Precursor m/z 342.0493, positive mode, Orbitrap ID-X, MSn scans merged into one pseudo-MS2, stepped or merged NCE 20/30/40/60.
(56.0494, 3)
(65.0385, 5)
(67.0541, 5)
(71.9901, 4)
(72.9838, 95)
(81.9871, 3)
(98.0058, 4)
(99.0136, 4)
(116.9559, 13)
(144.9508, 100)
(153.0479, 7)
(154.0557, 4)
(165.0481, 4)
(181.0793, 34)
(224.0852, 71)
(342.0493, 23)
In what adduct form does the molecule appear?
[M+H]+
Based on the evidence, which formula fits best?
C14H16ClN3OS2
Double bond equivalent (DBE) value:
8
Structure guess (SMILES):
CCc1nnc(C2CCN(C(=O)c3ccc(Cl)s3)CC2)s1
